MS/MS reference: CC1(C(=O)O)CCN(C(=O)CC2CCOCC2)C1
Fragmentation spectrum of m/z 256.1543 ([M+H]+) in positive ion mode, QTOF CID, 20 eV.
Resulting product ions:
x=83.049 y=9 C5H7O+; x=84.081 y=6 C5H10N+; x=112.076 y=9 C6H10NO+; x=127.076 y=8 C7H11O2+; x=128.071 y=7 C6H10NO2+; x=130.087 y=90 C6H12NO2+;
x=156.065 y=4 C7H10NO3+; x=238.144 y=13 C13H20NO3+; x=256.155 y=100 C13H22NO4+
